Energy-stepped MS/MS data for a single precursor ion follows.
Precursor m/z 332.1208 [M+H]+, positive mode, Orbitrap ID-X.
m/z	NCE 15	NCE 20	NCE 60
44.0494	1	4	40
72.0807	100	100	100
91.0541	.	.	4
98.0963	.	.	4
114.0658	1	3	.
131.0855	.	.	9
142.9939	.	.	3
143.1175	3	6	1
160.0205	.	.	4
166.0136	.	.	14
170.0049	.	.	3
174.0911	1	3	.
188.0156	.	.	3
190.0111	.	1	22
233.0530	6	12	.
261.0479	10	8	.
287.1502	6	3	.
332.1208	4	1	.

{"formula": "C14H16F3N3O3", "smiles": "CC(NC(=O)c1c[nH]c(=O)c(C(F)(F)F)c1)C(=O)N1CCCC1"}
